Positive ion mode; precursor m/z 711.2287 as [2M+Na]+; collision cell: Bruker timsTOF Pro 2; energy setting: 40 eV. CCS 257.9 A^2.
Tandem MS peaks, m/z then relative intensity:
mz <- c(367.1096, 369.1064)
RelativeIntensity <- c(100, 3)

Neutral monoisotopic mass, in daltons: 344.1195. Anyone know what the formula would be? C18H20N2O3S.
